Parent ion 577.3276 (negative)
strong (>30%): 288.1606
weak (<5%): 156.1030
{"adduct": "[2M-H]-", "neutral_mass": "289.1678", "formula": "C17H23NO3", "fragments": "288.1606 C17H22NO3-; 156.1030 C8H14NO2-", "groups": "carboxylic acid; amide; benzene ring; piperidine", "smiles": "Cc1cccc(CC(=O)N2CCCC(CCC(=O)O)C2)c1", "instrument": "Bruker timsTOF Pro 2", "collision_energy": "20 eV", "ccs": "237.4"}
